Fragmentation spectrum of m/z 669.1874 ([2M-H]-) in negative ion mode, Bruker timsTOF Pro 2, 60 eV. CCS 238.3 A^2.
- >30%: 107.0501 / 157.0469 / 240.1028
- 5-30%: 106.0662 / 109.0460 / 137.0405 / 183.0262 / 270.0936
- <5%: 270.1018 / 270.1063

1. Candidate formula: C17H15F2NO4
2. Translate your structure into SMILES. O=C(O)Cc1cccc(NC(=O)Cc2cccc(OC(F)F)c2)c1
